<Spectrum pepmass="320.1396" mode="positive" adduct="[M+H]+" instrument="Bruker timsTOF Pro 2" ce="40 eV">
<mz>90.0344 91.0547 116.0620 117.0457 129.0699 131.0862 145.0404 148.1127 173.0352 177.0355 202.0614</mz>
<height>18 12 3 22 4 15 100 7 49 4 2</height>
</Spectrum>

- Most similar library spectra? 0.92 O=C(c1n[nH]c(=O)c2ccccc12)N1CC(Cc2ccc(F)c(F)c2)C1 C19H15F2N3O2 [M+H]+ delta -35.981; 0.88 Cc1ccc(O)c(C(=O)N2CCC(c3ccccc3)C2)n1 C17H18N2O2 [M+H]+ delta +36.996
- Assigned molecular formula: C19H17N3O2
- What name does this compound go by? 4-(3-phenylpyrrolidine-1-carbonyl)-1,2-dihydrophthalazin-1-one
- Structure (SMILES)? O=C(c1n[nH]c(=O)c2ccccc12)N1CCC(c2ccccc2)C1
